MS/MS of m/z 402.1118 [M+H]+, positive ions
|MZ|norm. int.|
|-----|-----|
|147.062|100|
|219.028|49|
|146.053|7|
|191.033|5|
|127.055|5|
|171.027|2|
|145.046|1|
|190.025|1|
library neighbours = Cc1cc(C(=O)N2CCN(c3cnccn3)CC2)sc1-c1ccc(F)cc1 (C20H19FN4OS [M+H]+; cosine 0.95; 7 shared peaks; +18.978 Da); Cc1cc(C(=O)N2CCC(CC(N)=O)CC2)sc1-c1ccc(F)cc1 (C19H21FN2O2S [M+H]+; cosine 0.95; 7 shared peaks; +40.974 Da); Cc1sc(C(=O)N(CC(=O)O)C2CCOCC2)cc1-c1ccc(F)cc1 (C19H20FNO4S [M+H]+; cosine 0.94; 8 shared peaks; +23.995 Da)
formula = C20H20FN3OS2
fragments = 219.028 C12H8FOS+, 191.033 C11H8FS+
smiles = c1cc(-c2sc(C(=O)N3CCN(c4ncc(C)s4)CC3)cc2C)ccc1F
instrument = Bruker timsTOF Pro 2
collision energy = 60 eV
ccs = 195.8
